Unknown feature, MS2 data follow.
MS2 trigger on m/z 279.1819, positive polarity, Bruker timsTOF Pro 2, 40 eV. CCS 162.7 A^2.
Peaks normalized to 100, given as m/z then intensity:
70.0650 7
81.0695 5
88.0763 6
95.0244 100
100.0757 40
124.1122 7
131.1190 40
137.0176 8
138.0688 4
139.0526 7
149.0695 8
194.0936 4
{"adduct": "[M+H]+", "formula": "C14H22N4O2", "smiles": "CN(CC1CC1)CC1CN(C(=O)c2cn[nH]c2)CCO1", "name": "(cyclopropylmethyl)(methyl){[4-(1H-pyrazole-4-carbonyl)morpholin-2-yl]methyl}amine"}
